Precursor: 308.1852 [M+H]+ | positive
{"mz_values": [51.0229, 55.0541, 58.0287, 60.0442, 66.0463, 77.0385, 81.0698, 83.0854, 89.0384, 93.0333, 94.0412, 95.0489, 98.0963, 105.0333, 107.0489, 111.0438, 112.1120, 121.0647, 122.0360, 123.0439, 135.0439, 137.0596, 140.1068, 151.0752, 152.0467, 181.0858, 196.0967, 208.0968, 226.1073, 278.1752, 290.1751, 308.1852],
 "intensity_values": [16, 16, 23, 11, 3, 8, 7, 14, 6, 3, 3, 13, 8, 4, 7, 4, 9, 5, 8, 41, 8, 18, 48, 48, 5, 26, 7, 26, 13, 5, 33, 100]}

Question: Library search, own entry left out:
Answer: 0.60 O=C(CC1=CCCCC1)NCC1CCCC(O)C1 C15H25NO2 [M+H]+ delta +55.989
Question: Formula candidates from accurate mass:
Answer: C12H26ClN5O2 (+1.4 ppm), C17H25NO4 (-1.4 ppm), C11H26N5O3P (+1.9 ppm), C18H26FNS (+3.0 ppm), C10H22FN7O3 (+3.6 ppm); 7 CHNOPSFCl formulas within 5 ppm
Question: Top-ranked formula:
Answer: C17H25NO4
Question: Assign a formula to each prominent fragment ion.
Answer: 290.1751 C17H24NO3+, 208.0968 C11H14NO3+, 181.0858 C10H13O3+, 151.0752 C9H11O2+, 140.1068 C8H14NO+, 137.0596 C8H9O2+, 123.0439 C7H7O2+, 58.0287 C2H4NO+
Question: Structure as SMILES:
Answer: CCOc1cc(CO)ccc1OCC(=O)NC1CCCCC1
Question: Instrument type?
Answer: Orbitrap ID-X, MSn scans merged into one pseudo-MS2
Question: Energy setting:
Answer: merged NCE 15/20/30/40/60
